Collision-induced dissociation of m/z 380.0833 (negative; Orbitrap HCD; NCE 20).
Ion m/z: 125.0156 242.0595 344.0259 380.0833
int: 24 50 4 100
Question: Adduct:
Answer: [M-H]-
Question: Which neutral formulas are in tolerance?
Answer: C19H21Cl2NO3 (+1.9 ppm), C17H20ClN3O3S (-2.1 ppm), C11H19ClF3N3O6 (-2.3 ppm), C16H17F2N5S2 (+3.2 ppm), C10H20FNO13 (-3.4 ppm); 75 CHNOPSFCl formulas within 5 ppm
Question: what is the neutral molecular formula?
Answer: C17H20ClN3O3S
Question: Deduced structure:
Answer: CN1CCCn2cc(S(=O)(=O)NCCc3ccc(Cl)cc3)cc2C1=O
Question: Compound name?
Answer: N-[2-(4-CHLOROPHENYL)ETHYL]-2-METHYL-1-OXO-1H,2H,3H,4H,5H-PYRROLO[1,2-A][1,4]DIAZEPINE-8-SULFONAMIDE
